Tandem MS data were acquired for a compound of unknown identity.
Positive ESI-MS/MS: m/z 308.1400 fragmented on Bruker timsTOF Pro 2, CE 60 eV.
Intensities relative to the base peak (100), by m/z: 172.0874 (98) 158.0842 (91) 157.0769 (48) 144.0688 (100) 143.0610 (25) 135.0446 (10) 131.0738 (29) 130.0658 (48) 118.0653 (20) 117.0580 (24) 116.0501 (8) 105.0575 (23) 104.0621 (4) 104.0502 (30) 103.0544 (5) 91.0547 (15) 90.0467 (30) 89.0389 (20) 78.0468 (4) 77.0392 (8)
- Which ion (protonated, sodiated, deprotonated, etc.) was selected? [M+H]+
- Best-fit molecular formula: C18H17N3O2
- Connectivity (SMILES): c1cc(CNCc2ccc3c(c2)OCO3)ccc1-n1ccnc1
- What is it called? [(1,3-dioxaindan-5-yl)methyl]({[4-(1H-imidazol-1-yl)phenyl]methyl})amine
